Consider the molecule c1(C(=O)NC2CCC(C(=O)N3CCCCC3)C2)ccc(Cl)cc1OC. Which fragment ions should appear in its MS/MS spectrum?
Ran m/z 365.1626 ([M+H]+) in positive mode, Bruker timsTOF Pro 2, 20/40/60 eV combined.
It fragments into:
+++ (> 30 %):
169.0063 [C8H6ClO2+] 365.1627 [C19H26ClN2O3+]
++ (5–30 %):
111.0004 [C6H4Cl+] 125.9877 [C6H3ClO+] 280.0739 [C14H15ClNO3+]
+ (≤ 5 %):
153.9824 [C7H3ClO2+] 180.1395 [C11H18NO+]
